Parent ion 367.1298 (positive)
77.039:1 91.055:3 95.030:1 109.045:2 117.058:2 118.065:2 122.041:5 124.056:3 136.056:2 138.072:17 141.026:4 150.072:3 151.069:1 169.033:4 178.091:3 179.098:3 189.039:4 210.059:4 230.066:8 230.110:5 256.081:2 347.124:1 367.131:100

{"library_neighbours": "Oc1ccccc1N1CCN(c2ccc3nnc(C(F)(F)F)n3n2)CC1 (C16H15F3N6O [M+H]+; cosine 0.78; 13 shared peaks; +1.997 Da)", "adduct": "[M+H]+", "neutral_mass": "366.1216", "candidate_formulas": "C12H26Cl2F2N4S (+0.5 ppm), C16H14F4N6 (+2.5 ppm), C20H27ClS2 (-4.8 ppm), C14H23ClN2O7 (+8.6 ppm), C9H22Cl2F2N8O (-10.0 ppm); 116 CHNOPSFCl formulas within 10 ppm", "formula": "C16H14F4N6", "rdbe": "11", "smiles": "Fc1ccccc1N1CCN(c2ccc3nnc(C(F)(F)F)n3n2)CC1", "instrument": "Bruker timsTOF Pro 2", "collision_energy": "20/40/60 eV combined", "ccs": "182.6"}
